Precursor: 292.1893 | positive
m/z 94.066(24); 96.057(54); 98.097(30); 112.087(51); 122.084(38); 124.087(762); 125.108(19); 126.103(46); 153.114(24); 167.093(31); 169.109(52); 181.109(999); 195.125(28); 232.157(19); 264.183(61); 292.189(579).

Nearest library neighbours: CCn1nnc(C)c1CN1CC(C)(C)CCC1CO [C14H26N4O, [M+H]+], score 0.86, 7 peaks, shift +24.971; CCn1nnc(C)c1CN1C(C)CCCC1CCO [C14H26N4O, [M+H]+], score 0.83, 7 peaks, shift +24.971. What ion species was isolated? [M+H]+. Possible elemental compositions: C13H21N7O (+4.3 ppm), C17H25NO3 (-4.9 ppm), C14H26FNO4 (-8.8 ppm); 13 CHNOPSFCl formulas within 10 ppm. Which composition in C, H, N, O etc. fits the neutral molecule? C13H21N7O. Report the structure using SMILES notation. CCn1nnc(C)c1CN1CC(OC)C(c2c[nH]nn2)C1. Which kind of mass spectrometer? Bruker timsTOF Pro 2. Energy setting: 20 eV.
